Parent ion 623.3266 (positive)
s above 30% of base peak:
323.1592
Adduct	[2M+Na]+
Formula	C15H20N6O
Fragments	323.1592 C15H20N6NaO+
Instrument	Bruker timsTOF Pro 2
Collision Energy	20 eV
Ccs	240.6
